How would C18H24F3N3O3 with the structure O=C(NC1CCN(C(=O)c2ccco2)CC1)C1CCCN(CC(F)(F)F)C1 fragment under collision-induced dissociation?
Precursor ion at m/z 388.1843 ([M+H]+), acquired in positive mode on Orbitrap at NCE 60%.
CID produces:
[55.054, 6] [67.054, 7] [95.012, 51] [110.021, 8]
[124.039, 7] [138.052, 21] [166.084, 100] [178.086, 12]
